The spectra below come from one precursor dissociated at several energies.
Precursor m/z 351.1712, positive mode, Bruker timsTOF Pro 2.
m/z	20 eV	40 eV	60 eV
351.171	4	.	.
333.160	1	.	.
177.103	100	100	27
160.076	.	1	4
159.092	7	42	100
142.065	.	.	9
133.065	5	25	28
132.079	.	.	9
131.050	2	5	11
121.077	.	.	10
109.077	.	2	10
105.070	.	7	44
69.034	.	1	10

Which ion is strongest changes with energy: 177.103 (C10H13N2O+) at the low end, 159.092 (C10H11N2+) at the high end.
Adduct	[M+H]+
Formula	C21H22N2O3
Smiles	O=C(CC1CCOc2ccccc21)Nc1ccccc1N1CCCC1=O
